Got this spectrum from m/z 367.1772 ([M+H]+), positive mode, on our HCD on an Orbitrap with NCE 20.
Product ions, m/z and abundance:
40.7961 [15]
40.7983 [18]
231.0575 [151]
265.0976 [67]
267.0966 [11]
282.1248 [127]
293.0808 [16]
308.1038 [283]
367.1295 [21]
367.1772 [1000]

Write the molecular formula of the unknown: C20H22N4O3. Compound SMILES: c1(N)ccc(C2=NN(C(=O)NCCC)C(C)c3cc4c(cc32)OCO4)cc1.
